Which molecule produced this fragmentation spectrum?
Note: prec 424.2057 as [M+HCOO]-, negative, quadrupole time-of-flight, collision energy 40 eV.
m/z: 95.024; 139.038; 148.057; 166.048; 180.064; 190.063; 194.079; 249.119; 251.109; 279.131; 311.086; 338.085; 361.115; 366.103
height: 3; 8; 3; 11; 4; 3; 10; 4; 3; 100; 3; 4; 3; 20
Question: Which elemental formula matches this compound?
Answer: C20H27F2N3O2
Question: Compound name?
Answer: 3-(5,7-difluoro-1,2,3,4-tetrahydroisoquinoline-2-carbonyl)-N-(2-methylpropyl)piperidine-1-carboxamide
Question: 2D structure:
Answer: CC(C)CNC(=O)N1CCCC(C(=O)N2CCc3c(F)cc(F)cc3C2)C1
